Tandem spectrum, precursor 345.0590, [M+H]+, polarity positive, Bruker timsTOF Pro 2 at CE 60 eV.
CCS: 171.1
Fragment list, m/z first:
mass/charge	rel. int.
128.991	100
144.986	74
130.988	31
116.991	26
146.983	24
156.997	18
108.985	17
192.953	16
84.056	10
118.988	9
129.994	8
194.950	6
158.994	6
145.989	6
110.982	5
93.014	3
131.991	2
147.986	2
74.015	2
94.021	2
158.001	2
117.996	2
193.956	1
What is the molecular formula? C13H14ClFN4O2S
2D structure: Cn1cnnc1C1CCCN1S(=O)(=O)c1ccc(Cl)cc1F
